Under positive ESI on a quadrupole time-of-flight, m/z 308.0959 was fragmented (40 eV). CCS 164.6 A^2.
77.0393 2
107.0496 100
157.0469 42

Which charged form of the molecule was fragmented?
[M+H]+
Enter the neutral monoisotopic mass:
307.0881
From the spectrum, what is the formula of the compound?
C13H11F2N5O2
What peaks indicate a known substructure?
107.0496 = hydroxybenzyl
Can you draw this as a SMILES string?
Cn1ncc2c(=O)n(Cc3ccc(OC(F)F)cc3)nnc21
